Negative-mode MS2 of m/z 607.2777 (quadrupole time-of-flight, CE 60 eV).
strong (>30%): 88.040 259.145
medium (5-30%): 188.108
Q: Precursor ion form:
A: [2M-H]-
Q: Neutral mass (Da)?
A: 304.1423
Q: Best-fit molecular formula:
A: C16H20N2O4
Q: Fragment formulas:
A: 259.145 C15H19N2O2-; 188.108 C12H14NO-; 88.040 C3H6NO2-
Q: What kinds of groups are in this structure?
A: carboxylic acid, amide, lactam, benzene ring
Q: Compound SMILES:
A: Cc1ccc(N2CCC(C(=O)N(C)CC(=O)O)C2=O)cc1C
